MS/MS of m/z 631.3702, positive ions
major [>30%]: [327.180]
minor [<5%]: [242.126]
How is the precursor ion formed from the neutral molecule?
[2M+Na]+
Monoisotopic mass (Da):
304.1899
Formula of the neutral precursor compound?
C16H24N4O2
Fragment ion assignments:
327.180 C16H24N4NaO2+; 242.126 C12H17N3NaO+
Structural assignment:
O=C(CC1COCCN1)Nc1cc(C2CC3CCC2C3)[nH]n1
Instrument:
Bruker timsTOF Pro 2
Energy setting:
40 eV
CCS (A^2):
271.1
